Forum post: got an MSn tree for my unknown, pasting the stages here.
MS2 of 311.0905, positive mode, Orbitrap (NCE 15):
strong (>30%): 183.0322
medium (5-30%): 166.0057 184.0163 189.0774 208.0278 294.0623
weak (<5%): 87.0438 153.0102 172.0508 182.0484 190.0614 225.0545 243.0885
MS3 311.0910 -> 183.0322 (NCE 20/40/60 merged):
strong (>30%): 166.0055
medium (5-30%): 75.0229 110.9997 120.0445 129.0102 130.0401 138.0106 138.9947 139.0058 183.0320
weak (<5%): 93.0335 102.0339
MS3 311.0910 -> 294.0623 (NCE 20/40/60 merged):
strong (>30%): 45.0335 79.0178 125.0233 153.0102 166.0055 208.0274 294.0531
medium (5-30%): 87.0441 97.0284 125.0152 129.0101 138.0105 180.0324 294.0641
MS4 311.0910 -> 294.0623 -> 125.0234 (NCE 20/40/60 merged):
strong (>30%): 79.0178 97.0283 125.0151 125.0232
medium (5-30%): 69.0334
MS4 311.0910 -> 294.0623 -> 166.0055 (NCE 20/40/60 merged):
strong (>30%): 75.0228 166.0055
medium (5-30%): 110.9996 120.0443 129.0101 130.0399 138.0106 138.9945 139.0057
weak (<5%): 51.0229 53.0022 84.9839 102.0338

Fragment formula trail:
C13H16ClN4O3+ -(C5H8N2O2)-> C8H8ClN2O+
C13H16ClN4O3+ -(H3N)-> C13H13ClN3O3+ -(C5H8N2O2)-> C8H5ClNO+
Question: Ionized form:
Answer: [M+H]+
Question: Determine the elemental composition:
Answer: C13H15ClN4O3
Question: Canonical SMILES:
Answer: COCCc1nc(CNc2ccc(Cl)cc2C(N)=O)no1
